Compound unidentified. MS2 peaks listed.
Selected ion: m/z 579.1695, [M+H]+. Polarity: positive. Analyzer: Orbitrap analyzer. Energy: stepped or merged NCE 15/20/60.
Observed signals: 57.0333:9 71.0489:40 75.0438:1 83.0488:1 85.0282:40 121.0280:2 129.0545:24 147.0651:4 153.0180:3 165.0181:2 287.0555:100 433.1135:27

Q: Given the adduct [M+H]+, what is the neutral mass? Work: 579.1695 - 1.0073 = 578.1622 Da.
A 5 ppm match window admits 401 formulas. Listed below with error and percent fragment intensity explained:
C24H22N10O8 0.0 ppm, 100%
C28H31FO10S 0.0 ppm, 100%
C32H26N4O5S -0.3 ppm, 100%
C20H27FN6O13 +0.4 ppm, 100%
C27H30O14 -2.3 ppm, 100%
Candidate C27H30O14 preferred (-2.3 ppm, RDBE 13); candidates such as C24H22N10O8 achieve the same coverage only with more heteroatom kinds.
Which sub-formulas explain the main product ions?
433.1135 C21H21O10+, loss of an anhydro-deoxyhexose (C6H10O4)
287.0555 C15H11O6+, loss of C12H20O8
147.0651 C6H11O4+, loss of C21H20O10
129.0545 C6H9O3+, loss of C21H22O11
85.0282 C4H5O2+, loss of C23H26O12
71.0489 C4H7O+, loss of C23H24O13
57.0333 C3H5O+, loss of C24H26O13
Each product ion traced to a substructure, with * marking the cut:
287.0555 *Oc1cc(O)c2c(=O)c(O*)c(-c3ccc(O)cc3)oc2c1
Final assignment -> Kaempferitrin, C27H30O14, CC1OC(Oc2cc(O)c3c(=O)c(OC4OC(C)C(O)C(O)C4O)c(-c4ccc(O)cc4)oc3c2)C(O)C(O)C1O
Metabolite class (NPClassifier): Shikimates and Phenylpropanoids / Flavonoids / Flavonols
Organisms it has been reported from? Arabidopsis thaliana, Chenopodiastrum murale, among others
